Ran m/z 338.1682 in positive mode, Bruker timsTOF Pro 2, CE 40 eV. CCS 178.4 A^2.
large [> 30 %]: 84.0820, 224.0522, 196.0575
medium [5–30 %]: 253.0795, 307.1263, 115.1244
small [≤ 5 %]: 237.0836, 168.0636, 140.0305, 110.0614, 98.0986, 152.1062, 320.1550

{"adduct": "[M+H]+", "neutral_losses": "CH5N (methylamine) to 307.1263", "formula": "C17H21F2N3O2", "smiles": "CNC1CCCN(C(=O)C2CCN(c3ccc(F)c(F)c3)C2=O)C1", "name": "1-(3,4-difluorophenyl)-3-[3-(methylamino)piperidine-1-carbonyl]pyrrolidin-2-one"}
